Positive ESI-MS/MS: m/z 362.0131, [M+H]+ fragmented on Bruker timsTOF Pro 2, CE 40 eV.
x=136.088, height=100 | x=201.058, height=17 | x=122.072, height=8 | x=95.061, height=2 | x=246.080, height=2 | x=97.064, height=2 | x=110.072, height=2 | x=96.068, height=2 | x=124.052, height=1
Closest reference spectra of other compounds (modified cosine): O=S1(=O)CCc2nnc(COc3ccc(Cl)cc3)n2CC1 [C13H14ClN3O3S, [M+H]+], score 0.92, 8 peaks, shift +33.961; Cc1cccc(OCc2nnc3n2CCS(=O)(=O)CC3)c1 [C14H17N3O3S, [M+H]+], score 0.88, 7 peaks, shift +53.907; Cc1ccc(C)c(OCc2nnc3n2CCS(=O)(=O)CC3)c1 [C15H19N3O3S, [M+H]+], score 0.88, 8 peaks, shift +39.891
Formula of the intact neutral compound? C13H13Cl2N3O3S
Q: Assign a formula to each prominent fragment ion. 136.088 C7H10N3+; 122.072 C6H8N3+
The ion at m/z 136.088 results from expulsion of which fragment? C6H4Cl2O3S
What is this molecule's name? 3-[(2,4-dichlorophenoxy)methyl]-5H,6H,8H,9H-7lambda6-[1,2,4]triazolo[4,3-d][1,4]thiazepine-7,7-dione
2D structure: O=S1(=O)CCc2nnc(COc3ccc(Cl)cc3Cl)n2CC1
